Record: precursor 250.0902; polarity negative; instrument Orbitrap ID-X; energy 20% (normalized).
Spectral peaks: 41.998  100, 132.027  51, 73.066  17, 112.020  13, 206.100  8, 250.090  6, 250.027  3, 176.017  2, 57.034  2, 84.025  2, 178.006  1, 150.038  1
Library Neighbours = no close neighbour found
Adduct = [M-H]-
Formula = C10H15F2NO4
Precursor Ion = C10H14F2NO4-
Fragments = 132.027 C5H4F2NO-; 73.066 C4H9O-; 41.998 CNO-
Smiles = CC(C)(C)OC(=O)NCC1C(C(=O)O)C1(F)F
